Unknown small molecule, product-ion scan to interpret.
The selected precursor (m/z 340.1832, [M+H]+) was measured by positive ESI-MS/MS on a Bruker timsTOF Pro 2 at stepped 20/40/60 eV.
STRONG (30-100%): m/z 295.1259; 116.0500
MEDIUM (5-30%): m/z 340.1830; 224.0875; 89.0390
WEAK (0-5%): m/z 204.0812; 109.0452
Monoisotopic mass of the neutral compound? 339.1747. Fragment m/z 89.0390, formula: C7H5+. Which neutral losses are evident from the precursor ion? C2H7N (dimethylamine or ethylamine) to 295.1259. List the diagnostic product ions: 109.0452 = fluorobenzyl. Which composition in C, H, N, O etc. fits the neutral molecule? C20H22FN3O. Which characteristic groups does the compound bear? amide, tertiary amine, nitrile, benzene ring, aryl fluoride. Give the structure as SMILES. c1ccc(C#N)cc1CN(CCN(C)C)C(=O)Cc1ccc(F)cc1. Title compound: N-[(3-cyanophenyl)methyl]-N-[2-(dimethylamino)ethyl]-2-(4-fluorophenyl)acetamide.
